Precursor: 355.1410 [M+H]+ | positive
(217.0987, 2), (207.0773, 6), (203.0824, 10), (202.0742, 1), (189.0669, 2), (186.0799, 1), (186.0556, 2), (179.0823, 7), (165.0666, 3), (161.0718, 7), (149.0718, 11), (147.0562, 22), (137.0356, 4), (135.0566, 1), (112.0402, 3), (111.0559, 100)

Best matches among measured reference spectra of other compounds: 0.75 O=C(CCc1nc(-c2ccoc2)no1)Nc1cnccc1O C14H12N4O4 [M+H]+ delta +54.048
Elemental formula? C18H18N4O4
What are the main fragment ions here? 203.0824 C11H11N2O2+; 161.0718 C9H9N2O+; 149.0718 C8H9N2O+; 147.0562 C8H7N2O+; 111.0559 C5H7N2O+
Substructure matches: amide, methoxy, benzene ring, pyridine
Structure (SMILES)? COc1ccc(-c2noc(CCCC(=O)Nc3ccncc3O)n2)cc1
Instrument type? Bruker timsTOF Pro 2
CE: 40 eV
Collision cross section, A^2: 180.2
